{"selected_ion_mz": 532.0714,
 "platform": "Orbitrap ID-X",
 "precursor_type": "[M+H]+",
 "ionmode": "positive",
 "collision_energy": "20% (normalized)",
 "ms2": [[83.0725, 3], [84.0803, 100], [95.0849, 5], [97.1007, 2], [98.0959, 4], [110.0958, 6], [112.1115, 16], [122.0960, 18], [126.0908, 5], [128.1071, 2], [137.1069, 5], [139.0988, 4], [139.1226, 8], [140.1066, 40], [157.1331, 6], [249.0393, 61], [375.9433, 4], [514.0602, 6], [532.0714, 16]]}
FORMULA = C21H21F3IN3O2
PRECURSOR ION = C21H22F3IN3O2+
FRAGMENTS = 249.0393 C13H6F3NO+; 140.1066 C8H14NO+; 84.0803 C5H10N+
SMILES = O=C(c1ccc(F)c(F)c1Nc1ccc(I)cc1F)N1CC(O)(C2CCCCN2)C1
NAME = Cobimetinib
